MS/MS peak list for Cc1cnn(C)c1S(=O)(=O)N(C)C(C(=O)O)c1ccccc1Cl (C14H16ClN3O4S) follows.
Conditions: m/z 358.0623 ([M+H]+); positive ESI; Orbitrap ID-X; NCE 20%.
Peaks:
strong [>30%]: 190.0642 [C6H12N3O2S+]	169.0049 [C8H6ClO2+]	358.0612 [C14H17ClN3O4S+]
medium [5-30%]: 154.0415 [C8H9ClN+]	97.0758 [C5H9N2+]	141.0100 [C7H6ClO+]	312.0562 [C13H15ClN3O2S+]
weak [<5%]: 233.9983 [C8H9ClNO3S+]	159.0219 [C5H7N2O2S+]
